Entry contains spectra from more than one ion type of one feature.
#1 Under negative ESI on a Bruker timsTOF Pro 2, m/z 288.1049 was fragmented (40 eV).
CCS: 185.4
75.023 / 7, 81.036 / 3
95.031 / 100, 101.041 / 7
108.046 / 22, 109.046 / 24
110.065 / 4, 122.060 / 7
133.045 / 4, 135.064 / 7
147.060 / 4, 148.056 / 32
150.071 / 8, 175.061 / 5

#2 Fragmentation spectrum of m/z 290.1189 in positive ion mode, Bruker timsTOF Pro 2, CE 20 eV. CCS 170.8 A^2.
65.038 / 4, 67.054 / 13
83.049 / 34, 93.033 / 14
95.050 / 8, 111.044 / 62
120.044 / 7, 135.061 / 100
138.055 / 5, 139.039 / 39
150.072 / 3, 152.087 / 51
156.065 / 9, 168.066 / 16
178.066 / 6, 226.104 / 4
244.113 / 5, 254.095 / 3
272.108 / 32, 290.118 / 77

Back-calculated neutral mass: 289.1122 from 288.1049 as [M-H]-; 289.1116 from 290.1189 as [M+H]+.
{"formula": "C16H16FNO3", "fragments": "from the [M+H]+ precursor, 152.087 C9H11FN+; 139.039 C7H7O3+; 135.061 C9H8F+; 111.044 C6H7O2+; 83.049 C5H7O+", "smiles": "C1C2(C(=O)O)CC1(C(=O)NC1CC1c1cccc(F)c1)C2"}
